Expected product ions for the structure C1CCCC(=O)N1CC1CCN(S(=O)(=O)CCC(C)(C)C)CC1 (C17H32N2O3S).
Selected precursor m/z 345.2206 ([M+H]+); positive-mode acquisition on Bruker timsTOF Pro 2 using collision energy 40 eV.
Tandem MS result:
84.0808 : 37% [C5H10N+] | 98.0967 : 100% [C6H12N+] | 100.0756 : 12% [C5H10NO+] | 112.0759 : 30% [C6H10NO+] | 114.0915 : 10% [C6H12NO+] | 138.9948 : 11% | 162.0587 : 27% [C6H12NO2S+] | 180.1386 : 15% [C11H18NO+] | 195.1499 : 7% [C11H19N2O+] | 197.1650 : 27% [C11H21N2O+] | 246.1526 : 30% [C12H24NO2S+] | 345.2197 : 15% [C17H33N2O3S+]
CCS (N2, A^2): 184.7
